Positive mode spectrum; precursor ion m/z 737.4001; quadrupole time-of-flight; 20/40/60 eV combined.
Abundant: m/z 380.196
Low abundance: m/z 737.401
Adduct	[2M+Na]+
Formula	C20H27N3O3
Precursor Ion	C40H54N6NaO6+
